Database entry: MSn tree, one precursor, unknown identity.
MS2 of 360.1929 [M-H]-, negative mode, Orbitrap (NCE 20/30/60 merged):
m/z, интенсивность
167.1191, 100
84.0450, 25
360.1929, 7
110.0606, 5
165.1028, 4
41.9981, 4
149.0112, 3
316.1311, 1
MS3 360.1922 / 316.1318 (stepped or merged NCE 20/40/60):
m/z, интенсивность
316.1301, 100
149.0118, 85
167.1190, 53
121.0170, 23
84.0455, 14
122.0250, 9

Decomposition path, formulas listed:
C19H26N3O4-, minus C3H8 gives C16H18N3O4-
Q: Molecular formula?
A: C19H27N3O4
Q: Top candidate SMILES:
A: CCOc1cc(NC(=O)N2CCC(NC(=O)C3CC3)CC2)ccc1OC
